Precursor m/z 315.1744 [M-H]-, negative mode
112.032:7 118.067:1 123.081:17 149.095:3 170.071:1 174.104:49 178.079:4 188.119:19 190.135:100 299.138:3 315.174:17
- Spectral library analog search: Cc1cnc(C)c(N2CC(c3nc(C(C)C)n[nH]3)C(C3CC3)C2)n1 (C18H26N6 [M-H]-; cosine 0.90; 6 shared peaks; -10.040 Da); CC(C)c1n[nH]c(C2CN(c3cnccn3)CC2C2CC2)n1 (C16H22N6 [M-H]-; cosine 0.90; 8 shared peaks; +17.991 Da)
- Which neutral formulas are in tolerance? C18H24F4 (+0.8 ppm), C16H21FN6 (+1.6 ppm), C10H26ClFN6O2 (+8.5 ppm); 23 CHNOPSFCl formulas within 10 ppm
- Molecular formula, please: C16H21FN6
- What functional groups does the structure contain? pyrrolidine, pyrimidine, aryl fluoride
- Structure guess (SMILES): CC(C)c1n[nH]c(C2CN(c3cc(F)ncn3)CC2C2CC2)n1
- MS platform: Bruker timsTOF Pro 2
- Energy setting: 40 eV
- Collision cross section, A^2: 180.1
